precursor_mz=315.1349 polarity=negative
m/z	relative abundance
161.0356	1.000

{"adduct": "[M-H]-", "formula": "C17H20N2O4", "smiles": "O=C(CCn1[nH]c(=O)c2ccccc2c1=O)OC1CCCCC1", "instrument": "Orbitrap ID-X", "collision_energy": "20% (normalized)"}
